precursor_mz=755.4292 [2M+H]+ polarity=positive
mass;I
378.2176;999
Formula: C23H27N3O2
Instrument: Bruker timsTOF Pro 2
Collision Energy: 40 eV
Ccs: 264.3
